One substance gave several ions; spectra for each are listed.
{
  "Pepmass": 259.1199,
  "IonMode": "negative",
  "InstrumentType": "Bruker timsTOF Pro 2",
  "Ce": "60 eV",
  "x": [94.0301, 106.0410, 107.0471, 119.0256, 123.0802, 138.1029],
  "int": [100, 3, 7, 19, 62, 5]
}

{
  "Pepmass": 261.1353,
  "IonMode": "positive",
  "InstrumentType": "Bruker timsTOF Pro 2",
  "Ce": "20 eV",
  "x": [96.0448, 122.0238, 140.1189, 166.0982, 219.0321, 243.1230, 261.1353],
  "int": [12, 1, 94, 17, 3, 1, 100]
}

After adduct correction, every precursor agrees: 260.1272 from 259.1199 as [M-H]-, 260.1280 from 261.1353 as [M+H]+.
formula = C13H16N4O2
fragments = from the [M+H]+ precursor, 166.0982 C8H12N3O+, 140.1189 C7H14N3+, 96.0448 C5H6NO+
smiles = CCCc1cc(NC(=O)c2ncccc2O)n(C)n1
